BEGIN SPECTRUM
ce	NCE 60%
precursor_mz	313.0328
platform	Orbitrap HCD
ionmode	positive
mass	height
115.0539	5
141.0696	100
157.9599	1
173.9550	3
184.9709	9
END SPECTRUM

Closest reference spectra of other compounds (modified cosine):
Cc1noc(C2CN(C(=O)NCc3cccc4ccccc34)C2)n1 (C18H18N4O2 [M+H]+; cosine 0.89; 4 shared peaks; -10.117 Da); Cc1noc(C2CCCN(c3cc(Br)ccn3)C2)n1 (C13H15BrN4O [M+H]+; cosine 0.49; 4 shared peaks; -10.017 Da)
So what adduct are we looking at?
[M+H]+
Elemental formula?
C16H13BrN2
Propose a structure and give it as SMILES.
Brc1ccc(NCc2cccc3ccccc23)nc1
